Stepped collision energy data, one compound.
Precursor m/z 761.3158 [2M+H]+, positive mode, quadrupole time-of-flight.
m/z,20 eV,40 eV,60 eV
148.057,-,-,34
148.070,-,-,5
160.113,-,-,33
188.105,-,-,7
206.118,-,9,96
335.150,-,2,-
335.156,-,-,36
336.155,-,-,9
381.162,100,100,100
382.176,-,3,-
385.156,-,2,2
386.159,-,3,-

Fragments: 335.156 C21H20FN2O+; 206.118 C12H16NO2+
Formula: C22H21FN2O3
Name: 1-[2-(5-fluoro-1H-indol-3-yl)acetyl]-4-phenylpiperidine-4-carboxylic acid
Smiles: c1cccc(C2(C(=O)O)CCN(C(=O)Cc3c[nH]c4ccc(F)cc34)CC2)c1
